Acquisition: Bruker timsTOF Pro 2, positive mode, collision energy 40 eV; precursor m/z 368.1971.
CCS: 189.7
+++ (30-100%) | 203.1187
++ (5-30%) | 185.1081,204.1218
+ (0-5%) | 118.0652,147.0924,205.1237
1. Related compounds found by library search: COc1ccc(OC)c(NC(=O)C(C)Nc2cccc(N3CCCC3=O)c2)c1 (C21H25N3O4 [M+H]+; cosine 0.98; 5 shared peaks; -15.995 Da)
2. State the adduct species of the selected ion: [M+H]+
3. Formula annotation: C21H25N3O3
4. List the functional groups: amide, lactam, aniline nitrogen, benzene ring
5. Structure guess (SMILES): CCOc1ccccc1NC(=O)C(C)Nc1cccc(N2CCCC2=O)c1
6. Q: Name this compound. N-(2-ethoxyphenyl)-2-{[3-(2-oxopyrrolidin-1-yl)phenyl]amino}propanamide
